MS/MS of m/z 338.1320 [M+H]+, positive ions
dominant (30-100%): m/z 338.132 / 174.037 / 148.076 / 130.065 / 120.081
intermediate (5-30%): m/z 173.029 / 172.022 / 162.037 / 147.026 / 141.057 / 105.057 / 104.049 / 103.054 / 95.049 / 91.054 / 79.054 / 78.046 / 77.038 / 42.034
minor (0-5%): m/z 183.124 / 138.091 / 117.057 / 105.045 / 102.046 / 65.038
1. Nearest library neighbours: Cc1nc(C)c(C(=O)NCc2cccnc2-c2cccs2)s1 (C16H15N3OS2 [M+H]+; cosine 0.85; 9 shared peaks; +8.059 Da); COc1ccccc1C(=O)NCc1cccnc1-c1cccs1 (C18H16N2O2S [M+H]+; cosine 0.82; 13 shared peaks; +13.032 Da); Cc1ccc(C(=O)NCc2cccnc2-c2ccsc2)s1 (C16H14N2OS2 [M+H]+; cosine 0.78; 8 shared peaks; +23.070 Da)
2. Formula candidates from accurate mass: C19H19N3OS (-0.5 ppm), C13H18F3N3O4 (-0.6 ppm), C11H21ClFN7S (-1.3 ppm), C11H23N5O3S2 (+1.5 ppm), C13H21ClF5NO (+4.6 ppm); 28 CHNOPSFCl formulas within 5 ppm
3. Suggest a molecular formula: C19H19N3OS
4. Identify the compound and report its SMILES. CN(C)c1cccc(C(=O)NCc2cccnc2-c2cccs2)c1
5. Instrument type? Orbitrap ID-X, MSn scans merged into one pseudo-MS2
6. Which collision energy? stepped or merged NCE 20/30/40/45/60
